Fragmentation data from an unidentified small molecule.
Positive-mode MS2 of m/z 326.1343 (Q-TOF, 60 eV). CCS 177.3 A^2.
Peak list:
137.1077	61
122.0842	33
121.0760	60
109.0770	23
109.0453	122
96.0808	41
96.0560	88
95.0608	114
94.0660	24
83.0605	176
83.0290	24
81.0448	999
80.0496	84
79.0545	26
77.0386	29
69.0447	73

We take [M+H]+, so the intact neutral weighs 326.1343 - 1.0073 = 325.1270 Da.
Accurate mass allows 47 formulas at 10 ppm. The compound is C15H20FN3O2S (+3.1 ppm, 7 rings plus double bonds).
Working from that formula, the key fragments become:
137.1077 C8H13N2+, loss of C7H8FNO2S
121.0760 C7H9N2+, loss of C8H12FNO2S
109.0453 C7H6F+, loss of C8H15N3O2S; fluorobenzyl
96.0560 C4H6N3+, loss of C11H15FO2S
95.0608 C5H7N2+, loss of C10H14FNO2S
83.0605 C4H7N2+, loss of C11H14FNO2S
81.0448 C4H5N2+, loss of C11H16FNO2S
80.0496 C5H6N+, loss of C10H15FN2O2S
69.0447 C3H5N2+, loss of C12H16FNO2S
Substructures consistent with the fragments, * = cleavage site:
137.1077 *Cc1nccn1CC(C)C
121.0760 *c1nccn1CC(C)C
109.0453 *c1cc(C)cc(F)c1
96.0560 *NCc1nccn1*
Pretty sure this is 3-fluoro-5-methyl-N-{[1-(2-methylpropyl)-1H-imidazol-2-yl]methyl}benzene-1-sulfonamide, C15H20FN3O2S, SMILES Cc1cc(F)cc(S(=O)(=O)NCc2nccn2CC(C)C)c1.
